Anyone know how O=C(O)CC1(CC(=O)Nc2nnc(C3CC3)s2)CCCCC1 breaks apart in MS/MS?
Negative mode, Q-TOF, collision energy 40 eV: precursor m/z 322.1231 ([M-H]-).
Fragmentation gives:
LARGE [30-100%]: 137.0969,140.0285
MEDIUM [5-30%]: 72.9864,179.1186
SMALL [0-5%]: 278.1325
CCS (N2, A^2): 269.1
